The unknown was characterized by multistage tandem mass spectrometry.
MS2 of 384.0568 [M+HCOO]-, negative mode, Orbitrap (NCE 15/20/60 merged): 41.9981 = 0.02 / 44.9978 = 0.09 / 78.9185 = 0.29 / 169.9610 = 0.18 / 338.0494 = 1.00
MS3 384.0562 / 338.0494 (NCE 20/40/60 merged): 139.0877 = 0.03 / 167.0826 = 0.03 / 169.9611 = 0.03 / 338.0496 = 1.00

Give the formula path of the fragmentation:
C15H19BrN3O4-, minus CH2O2 gives C14H17BrN3O2-
Provide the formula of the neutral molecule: C14H18BrN3O2. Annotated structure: NC(=O)C1CCN(CC(=O)Nc2ccc(Br)cc2)CC1.
